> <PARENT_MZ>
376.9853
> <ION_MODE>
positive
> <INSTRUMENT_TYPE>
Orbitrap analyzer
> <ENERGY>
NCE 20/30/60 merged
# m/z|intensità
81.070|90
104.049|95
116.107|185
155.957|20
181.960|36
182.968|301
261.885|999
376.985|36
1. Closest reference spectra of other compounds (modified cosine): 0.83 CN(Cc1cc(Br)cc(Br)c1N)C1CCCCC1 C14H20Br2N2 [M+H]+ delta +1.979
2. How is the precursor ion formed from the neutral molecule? [M+H]+
3. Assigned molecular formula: C13H18Br2N2O
4. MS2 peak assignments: 261.885 C7H6Br2N+; 182.968 C7H6BrN+; 116.107 C6H14NO+
5. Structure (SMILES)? Nc1c(Br)cc(Br)cc1CNC1CCC(O)CC1
